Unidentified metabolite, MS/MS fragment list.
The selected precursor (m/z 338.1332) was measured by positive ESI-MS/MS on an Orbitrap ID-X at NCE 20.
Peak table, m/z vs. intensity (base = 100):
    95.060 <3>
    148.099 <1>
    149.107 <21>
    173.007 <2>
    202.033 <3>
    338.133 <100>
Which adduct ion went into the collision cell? [M+H]+
Best-fit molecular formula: C16H20FN3O2S
Top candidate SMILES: Cc1cc(F)ccc1S(=O)(=O)N1CCCC(c2cnn(C)c2)C1
